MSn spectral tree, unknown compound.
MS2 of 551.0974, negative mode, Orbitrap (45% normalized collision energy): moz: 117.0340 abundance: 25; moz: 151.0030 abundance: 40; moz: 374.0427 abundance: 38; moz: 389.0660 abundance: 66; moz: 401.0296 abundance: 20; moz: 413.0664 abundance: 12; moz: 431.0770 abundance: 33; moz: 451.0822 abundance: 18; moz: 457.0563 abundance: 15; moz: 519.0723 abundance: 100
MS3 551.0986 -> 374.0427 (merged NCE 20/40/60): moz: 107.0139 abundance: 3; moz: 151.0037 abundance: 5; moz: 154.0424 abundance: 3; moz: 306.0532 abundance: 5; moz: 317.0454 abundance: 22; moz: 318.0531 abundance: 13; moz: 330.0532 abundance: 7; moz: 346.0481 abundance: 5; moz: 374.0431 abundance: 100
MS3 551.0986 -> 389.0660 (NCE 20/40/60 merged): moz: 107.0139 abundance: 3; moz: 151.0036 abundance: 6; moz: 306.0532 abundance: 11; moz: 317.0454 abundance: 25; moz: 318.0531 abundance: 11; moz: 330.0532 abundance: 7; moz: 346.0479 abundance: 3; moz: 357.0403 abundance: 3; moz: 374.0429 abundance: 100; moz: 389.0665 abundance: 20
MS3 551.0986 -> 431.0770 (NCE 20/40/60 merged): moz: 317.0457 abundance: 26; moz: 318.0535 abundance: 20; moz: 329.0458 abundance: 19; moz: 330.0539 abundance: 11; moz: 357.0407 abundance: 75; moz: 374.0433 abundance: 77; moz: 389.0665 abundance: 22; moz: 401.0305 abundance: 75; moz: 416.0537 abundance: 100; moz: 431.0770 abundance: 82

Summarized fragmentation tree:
C31H19O10- -(C7H4O2)-> C24H15O8-
What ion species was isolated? [M-H]-. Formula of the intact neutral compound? C31H20O10. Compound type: Phenylpropanoids and polyketides / Flavonoids. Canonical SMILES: COc1ccc(-c2cc(=O)c3c(O)cc(O)cc3o2)cc1-c1c(O)cc(O)c2c(=O)cc(-c3ccc(O)cc3)oc12. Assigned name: Bilobetin.
